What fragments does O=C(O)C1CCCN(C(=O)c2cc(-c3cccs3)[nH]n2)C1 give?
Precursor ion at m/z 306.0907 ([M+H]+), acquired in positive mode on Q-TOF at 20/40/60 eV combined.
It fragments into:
-----
77.0397: 0.032
97.0115: 0.084
121.0114: 0.190
122.0071: 0.153
177.0126: 1.000
260.0862: 0.037
288.0807: 0.159
306.0912: 0.270
-----
CCS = 169.1
